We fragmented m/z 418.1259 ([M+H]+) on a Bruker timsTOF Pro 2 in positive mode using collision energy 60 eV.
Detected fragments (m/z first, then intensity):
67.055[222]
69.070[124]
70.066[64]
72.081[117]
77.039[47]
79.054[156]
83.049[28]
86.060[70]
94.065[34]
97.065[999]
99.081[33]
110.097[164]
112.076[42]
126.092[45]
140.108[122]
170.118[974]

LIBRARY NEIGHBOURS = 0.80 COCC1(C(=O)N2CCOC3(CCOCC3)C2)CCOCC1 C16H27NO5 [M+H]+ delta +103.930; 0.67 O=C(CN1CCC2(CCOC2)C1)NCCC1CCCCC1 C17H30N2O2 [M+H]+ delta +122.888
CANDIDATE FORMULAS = C17H19ClF3N5O2 (+1.6 ppm), C18H25FNO5PS (+2.7 ppm), C16H24Cl2F3N3O2 (-2.7 ppm), C12H16FN9O7 (+7.1 ppm), C11H18F3N7O7 (-8.0 ppm); 188 CHNOPSFCl formulas within 10 ppm
FORMULA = C17H19ClF3N5O2
FRAGMENTS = 170.118 C9H16NO2+; 140.108 C8H14NO+; 110.097 C7H12N+; 97.065 C6H9O+; 79.054 C6H7+; 72.081 C4H10N+; 69.070 C5H9+; 67.055 C5H7+
DIAGNOSTIC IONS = 77.039 = phenyl
SMILES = FC(F)(F)c1cc(Cl)ccc1-n1nnnc1CN1CCOC2(CCOCC2)C1
